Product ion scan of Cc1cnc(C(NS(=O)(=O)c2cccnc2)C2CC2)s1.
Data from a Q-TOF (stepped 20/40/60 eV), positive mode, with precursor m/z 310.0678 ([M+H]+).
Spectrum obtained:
73.011; 28 | 112.022; 82 [C5H6NS+] | 118.065; 26 | 119.073; 24 | 136.022; 41 [C7H6NS+] | 137.030; 333 [C7H7NS+] | 150.038; 329 [C8H8NS+] | 152.053; 999 [C8H10NS+] | 154.050; 56
